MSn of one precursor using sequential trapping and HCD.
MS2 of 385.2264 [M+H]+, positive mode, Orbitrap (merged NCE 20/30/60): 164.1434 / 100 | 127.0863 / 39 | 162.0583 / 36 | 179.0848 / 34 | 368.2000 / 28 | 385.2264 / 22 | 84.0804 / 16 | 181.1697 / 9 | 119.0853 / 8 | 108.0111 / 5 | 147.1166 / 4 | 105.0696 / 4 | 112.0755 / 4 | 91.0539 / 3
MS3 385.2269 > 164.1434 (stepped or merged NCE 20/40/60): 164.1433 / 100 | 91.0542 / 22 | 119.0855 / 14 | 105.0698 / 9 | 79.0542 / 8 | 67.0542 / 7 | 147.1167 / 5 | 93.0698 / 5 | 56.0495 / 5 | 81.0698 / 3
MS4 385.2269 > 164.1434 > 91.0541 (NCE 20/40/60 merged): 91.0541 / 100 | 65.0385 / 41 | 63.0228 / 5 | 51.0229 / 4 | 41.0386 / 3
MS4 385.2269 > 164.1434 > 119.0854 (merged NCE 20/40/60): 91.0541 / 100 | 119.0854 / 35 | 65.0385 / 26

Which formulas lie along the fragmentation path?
C18H33N4O3S+ -(C7H15N3O3S)-> C11H18N+ -(C2H7N)-> C9H11+
Formula	C18H32N4O3S
Smiles	CS(=O)(=O)N1CCCC1CNC(=O)NCC1(N)C2CC3CC(C2)CC1C3
